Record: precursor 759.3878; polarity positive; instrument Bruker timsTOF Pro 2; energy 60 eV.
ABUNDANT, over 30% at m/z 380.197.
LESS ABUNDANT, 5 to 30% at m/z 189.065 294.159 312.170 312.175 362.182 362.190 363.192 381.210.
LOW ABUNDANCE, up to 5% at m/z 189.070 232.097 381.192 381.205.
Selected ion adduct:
[2M+H]+
Give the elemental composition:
C22H25N3O3
What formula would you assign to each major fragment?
380.197 C22H26N3O3+; 312.170 C18H22N3O2+; 294.159 C18H20N3O+; 189.065 C10H9N2O2+
Structure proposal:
O=C(Nc1cc(C(=O)N2CCC(c3ccccc3)C(CO)C2)ccn1)C1CC1
